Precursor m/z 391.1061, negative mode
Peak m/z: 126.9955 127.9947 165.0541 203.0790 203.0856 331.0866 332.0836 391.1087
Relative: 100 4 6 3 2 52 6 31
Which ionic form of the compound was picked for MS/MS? [M+CH3COO]-
Formula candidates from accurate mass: C17H17ClN2O3 (-1.6 ppm), C9H19Cl2FN6O2 (-2.4 ppm), C12H20ClF3N2OS (-4.4 ppm), C10H20O12 (-9.7 ppm); 82 CHNOPSFCl formulas within 10 ppm
Elemental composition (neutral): C17H17ClN2O3
Precursor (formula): C19H20ClN2O5-
Peak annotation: 331.0866 C17H16ClN2O3-; 126.9955 C6H4ClO-
List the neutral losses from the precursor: C2H4O2 (acetic acid from the adduct) to 331.0866
Structure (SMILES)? O=C(O)c1cccnc1CN1CCC(Oc2ccccc2Cl)C1
Instrument: Bruker timsTOF Pro 2
Which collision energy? 20 eV
CCS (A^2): 194.4
